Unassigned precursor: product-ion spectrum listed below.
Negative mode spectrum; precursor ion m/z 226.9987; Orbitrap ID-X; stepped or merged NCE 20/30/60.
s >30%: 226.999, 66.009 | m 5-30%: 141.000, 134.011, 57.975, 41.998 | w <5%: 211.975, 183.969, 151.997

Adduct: [M-H]-. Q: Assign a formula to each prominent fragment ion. 134.011 C4N5O-; 41.998 CNO-. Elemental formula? C5H4N6O3S. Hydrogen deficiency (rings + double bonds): 7. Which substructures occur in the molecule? nitro; thioether. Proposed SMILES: CSc1nc2nnc([N+](=O)[O-])c(=O)n2[nH]1. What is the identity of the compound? Riamilovir.
